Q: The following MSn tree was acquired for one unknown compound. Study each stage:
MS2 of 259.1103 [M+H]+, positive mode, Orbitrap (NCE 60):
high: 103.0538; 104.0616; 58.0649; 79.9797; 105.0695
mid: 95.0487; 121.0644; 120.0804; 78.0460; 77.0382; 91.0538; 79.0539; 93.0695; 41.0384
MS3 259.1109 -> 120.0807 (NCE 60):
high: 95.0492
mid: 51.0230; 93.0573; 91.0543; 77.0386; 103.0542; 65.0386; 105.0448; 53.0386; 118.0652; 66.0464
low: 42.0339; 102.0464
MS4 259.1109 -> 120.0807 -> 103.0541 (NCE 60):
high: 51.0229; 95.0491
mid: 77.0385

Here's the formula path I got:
C11H19N2O3S+ -(C3H9NO3S)-> C8H10N+ -(H3N)-> C8H7+
{"formula": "C11H18N2O3S", "smiles": "CC(O)CNC(C)c1cccc(S(N)(=O)=O)c1"}
